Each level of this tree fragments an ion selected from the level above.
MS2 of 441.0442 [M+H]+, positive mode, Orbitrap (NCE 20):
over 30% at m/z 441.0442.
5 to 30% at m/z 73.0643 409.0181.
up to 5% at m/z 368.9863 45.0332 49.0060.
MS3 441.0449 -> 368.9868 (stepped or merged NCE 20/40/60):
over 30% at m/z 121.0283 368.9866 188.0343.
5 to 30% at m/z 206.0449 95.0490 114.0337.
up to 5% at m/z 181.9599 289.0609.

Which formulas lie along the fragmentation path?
C21H18BrN2O4+ -(C4H8O)-> C17H10BrN2O3+
formula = C21H17BrN2O4
smiles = C(COC)Cn1c(-c2ccc(Br)cc2)nc2oc3ccccc3c(=O)c2c1=O
